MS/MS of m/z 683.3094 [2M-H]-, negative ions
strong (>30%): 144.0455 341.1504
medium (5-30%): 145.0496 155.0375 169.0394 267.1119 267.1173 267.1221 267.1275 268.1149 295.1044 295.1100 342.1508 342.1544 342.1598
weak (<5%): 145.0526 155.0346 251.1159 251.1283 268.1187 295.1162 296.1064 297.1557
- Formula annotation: C19H22N2O4
- Proposed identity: ethyl 1-(1-oxo-1,2-dihydroisoquinoline-3-amido)cyclohexane-1-carboxylate
- Proposed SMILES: CCOC(=O)C1(NC(=O)c2cc3ccccc3c(=O)[nH]2)CCCCC1
- Which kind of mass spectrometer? Bruker timsTOF Pro 2
- Which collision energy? 60 eV
- Collision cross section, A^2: 254.0
